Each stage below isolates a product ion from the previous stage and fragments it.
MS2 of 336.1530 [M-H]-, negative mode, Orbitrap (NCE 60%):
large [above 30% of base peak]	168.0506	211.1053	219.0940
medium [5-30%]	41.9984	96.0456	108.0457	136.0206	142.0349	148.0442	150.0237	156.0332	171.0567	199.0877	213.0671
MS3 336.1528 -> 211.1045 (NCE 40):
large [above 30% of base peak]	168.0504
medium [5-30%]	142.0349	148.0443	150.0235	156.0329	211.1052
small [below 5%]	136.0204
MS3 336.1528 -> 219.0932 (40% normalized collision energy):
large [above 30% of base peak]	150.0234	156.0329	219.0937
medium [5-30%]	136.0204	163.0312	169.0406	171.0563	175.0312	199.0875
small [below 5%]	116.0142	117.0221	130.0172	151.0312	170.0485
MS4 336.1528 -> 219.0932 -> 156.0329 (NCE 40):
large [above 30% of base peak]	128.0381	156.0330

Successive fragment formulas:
C17H20F2N3O2- -(C6H7NO2)-> C11H13F2N2-
formula: C17H21F2N3O2
smiles: O=C1CCCC(C(=O)Nc2cc(F)c(F)cc2N2CCCCC2)N1
